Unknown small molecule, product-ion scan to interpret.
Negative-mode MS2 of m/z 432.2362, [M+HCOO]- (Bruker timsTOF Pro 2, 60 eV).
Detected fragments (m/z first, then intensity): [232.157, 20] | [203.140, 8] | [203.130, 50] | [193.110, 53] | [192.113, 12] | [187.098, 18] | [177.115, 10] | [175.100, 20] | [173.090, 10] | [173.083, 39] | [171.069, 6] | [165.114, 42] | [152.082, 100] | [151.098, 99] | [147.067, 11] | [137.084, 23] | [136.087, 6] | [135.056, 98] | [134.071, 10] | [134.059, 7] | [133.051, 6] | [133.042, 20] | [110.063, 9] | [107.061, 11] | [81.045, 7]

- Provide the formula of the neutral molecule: C19H29N7O2
- 2D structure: CCN(C)c1cc(N2CC(O)CC2CNC(=O)CCc2nccn2C)ncn1
